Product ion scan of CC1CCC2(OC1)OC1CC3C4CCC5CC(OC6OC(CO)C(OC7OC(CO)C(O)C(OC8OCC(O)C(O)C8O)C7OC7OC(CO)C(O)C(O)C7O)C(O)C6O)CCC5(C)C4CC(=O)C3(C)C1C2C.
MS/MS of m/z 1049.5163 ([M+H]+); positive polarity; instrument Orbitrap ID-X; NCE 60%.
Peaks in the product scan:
| peak_mz | intensity | annotation |
| ---: | ---: | ---: |
| 61.0280 | 35 | C2H5O2+ |
| 69.0331 | 57 | C4H5O+ |
| 69.0695 | 63 | C5H9+ |
| 73.0280 | 59 | C3H5O2+ |
| 85.0280 | 100 | C4H5O2+ |
| 91.0387 | 32 | C3H7O3+ |
| 97.0280 | 70 | C5H5O2+ |
